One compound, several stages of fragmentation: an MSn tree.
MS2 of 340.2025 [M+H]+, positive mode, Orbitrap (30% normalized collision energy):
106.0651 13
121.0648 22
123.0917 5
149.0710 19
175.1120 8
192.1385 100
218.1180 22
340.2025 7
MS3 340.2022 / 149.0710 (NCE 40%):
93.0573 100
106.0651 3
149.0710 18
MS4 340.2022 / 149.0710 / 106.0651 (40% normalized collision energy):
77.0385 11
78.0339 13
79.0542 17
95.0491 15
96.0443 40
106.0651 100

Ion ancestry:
C20H26N3O2+, minus C12H17NO gives C8H9N2O+, minus CHNO gives C7H8N+
Formula: C20H25N3O2
Smiles: COc1ccccc1CC1CCCN1C(=O)NCCc1cccnc1
Name: 2-[(2-methoxyphenyl)methyl]-N-[2-(pyridin-3-yl)ethyl]pyrrolidine-1-carboxamide
